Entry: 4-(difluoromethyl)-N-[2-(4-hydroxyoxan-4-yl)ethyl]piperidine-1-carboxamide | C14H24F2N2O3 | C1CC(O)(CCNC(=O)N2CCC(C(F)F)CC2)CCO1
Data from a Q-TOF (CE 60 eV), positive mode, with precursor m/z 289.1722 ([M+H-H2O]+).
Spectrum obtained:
- above 30% of base peak: 79.054
- 5-30%: 73.046, 97.046, 99.060, 120.062, 134.060, 136.095, 148.075
